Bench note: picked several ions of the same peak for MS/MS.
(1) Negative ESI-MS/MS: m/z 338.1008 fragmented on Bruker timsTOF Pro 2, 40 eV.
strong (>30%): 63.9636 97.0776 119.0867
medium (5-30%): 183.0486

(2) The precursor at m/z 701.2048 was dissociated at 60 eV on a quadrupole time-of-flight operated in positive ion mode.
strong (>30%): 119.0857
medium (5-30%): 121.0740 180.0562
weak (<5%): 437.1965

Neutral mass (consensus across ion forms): 339.1081 from 338.1008 as [M-H]-; 339.1078 from 701.2048 as [2M+Na]+
FORMULA: C15H21N3O2S2
FRAGMENTS: from the [2M+Na]+ precursor, 180.0562 C6H11N3NaS+; 119.0857 C9H11+
NAME: 5-[(2,6-dimethylphenyl)methanesulfonyl]-N-(2-methylpropyl)-1,3,4-thiadiazol-2-amine
SMILES: c1ccc(C)c(CS(=O)(=O)c2nnc(NCC(C)C)s2)c1C
